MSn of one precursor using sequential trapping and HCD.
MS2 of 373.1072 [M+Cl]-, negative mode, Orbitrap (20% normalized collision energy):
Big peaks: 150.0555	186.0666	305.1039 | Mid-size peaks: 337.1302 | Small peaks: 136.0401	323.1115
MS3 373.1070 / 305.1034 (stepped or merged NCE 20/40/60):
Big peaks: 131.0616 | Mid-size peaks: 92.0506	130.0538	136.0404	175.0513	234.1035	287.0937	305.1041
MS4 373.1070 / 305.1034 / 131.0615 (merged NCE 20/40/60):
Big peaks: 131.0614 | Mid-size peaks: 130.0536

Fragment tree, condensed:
C18H18ClN4O3-, minus CH5ClO gives C17H13N4O2-, minus C9H6N2O2 gives C8H7N2-
{"formula": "C18H18N4O3", "smiles": "COC(=O)c1ccccc1NC(=O)CNCn1cnc2ccccc21"}
